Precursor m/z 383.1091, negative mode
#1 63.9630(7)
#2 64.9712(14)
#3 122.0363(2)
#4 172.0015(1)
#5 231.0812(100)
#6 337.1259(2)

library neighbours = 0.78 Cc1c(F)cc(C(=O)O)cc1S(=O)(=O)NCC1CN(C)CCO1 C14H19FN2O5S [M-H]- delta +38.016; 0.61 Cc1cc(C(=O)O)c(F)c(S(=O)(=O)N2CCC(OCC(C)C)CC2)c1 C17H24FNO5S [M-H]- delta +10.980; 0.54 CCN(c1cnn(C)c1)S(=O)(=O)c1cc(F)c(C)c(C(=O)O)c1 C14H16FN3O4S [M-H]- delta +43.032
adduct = [M-H]-
formula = C17H21FN2O5S
name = 2-fluoro-5-methyl-3-({2-methyl-1-oxo-2,8-diazaspiro[4.5]decan-8-yl}sulfonyl)benzoic acid
smiles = Cc1cc(C(=O)O)c(F)c(S(=O)(=O)N2CCC3(CCN(C)C3=O)CC2)c1
instrument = Bruker timsTOF Pro 2
collision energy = 40 eV
ccs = 185.9
